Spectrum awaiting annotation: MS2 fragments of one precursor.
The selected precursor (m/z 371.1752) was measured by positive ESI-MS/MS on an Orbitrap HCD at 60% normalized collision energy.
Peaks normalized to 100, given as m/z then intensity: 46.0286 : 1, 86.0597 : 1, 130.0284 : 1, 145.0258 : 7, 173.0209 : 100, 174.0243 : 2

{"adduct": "[M+H-H2O]+", "formula": "C17H24BF3N2O4", "smiles": "CC(C)CC(NC(=O)C(C)(C)NC(=O)c1ccccc1C(F)(F)F)B(O)O"}
